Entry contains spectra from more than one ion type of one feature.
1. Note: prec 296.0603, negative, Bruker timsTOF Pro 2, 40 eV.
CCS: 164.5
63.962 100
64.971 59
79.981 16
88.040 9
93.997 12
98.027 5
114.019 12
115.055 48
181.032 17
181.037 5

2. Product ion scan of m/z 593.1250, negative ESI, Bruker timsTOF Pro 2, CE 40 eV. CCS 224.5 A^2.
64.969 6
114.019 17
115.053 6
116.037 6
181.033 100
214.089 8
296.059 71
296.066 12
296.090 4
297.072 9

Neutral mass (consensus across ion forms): 297.0676 from 296.0603 as [M-H]-; 297.0661 from 593.1250 as [2M-H]-
Write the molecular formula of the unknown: C13H15NO5S
What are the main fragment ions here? from the [2M-H]- precursor, 296.059 C13H14NO5S-; 181.033 C9H9O2S-; 116.037 C4H6NO3-; 114.019 C4H4NO3-; 64.969 HO2S-
Identity: 1-(2,3-dihydro-1H-indene-2-sulfonyl)-3-hydroxyazetidine-3-carboxylic acid
Identify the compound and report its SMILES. O=C(O)C1(O)CN(S(=O)(=O)C2Cc3ccccc3C2)C1
